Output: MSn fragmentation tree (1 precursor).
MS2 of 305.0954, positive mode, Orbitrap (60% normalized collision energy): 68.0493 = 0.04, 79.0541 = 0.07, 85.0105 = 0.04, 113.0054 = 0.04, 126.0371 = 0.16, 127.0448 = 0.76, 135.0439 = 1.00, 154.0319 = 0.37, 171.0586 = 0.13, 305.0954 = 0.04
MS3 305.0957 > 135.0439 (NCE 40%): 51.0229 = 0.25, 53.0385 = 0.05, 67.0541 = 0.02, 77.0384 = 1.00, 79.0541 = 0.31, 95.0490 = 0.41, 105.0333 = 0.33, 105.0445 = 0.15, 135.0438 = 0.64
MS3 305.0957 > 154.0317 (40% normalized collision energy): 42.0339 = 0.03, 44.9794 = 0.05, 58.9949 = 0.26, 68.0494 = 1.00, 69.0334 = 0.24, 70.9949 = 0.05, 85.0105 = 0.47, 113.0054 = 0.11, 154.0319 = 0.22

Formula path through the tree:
C15H17N2O3S+ -(C7H10N2OS)-> C8H7O2+
C15H17N2O3S+ -(C8H9NO2)-> C7H8NOS+
Which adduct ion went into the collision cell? [M+H]+
Chemical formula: C15H16N2O3S
Resolved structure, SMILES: c1(C)nc(C)c(CC(=O)NCc2ccc3c(c2)OCO3)s1
